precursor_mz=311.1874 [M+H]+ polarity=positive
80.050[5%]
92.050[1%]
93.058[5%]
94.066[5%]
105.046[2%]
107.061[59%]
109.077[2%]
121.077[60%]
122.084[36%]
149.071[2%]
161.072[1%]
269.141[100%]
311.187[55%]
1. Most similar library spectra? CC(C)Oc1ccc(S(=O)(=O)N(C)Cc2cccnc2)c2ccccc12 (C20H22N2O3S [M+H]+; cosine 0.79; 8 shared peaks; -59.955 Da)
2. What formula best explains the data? C18H22N4O
3. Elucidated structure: CC(C)N(C)c1ccc(CNc2ccc3c(c2)C(=O)NC3)cn1
4. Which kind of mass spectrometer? Bruker timsTOF Pro 2
5. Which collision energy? 20/40/60 eV combined
6. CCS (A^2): 178.7
